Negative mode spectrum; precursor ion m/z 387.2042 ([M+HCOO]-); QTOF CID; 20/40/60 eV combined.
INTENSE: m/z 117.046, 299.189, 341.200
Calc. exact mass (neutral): 342.2056
Candidate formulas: C19H26N4O2 (+1.2 ppm), C11H30N6O4S (+3.1 ppm), C14H27ClN8 (+3.7 ppm), C15H32ClFN2O3 (-7.5 ppm); 33 CHNOPSFCl formulas within 10 ppm
What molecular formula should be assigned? C19H26N4O2
Top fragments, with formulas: 341.200 C19H25N4O2-, 299.189 C17H23N4O-, 117.046 C7H5N2-
Suggested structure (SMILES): CC(=O)N1CCCCC1CC(=O)NCCCn1cnc2ccccc21
